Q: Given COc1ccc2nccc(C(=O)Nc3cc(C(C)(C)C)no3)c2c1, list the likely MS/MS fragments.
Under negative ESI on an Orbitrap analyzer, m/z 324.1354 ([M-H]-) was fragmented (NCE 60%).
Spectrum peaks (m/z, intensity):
**over 30%** 41.9980, 169.0399, 183.0317
**5 to 30%** 65.9979, 128.0498, 138.0791, 143.0368, 158.0600, 182.0476, 184.0633, 185.0348, 197.0347, 198.0426, 226.0373
**up to 5%** 72.9925, 167.0608, 195.0555, 209.0348, 241.0608, 250.0977
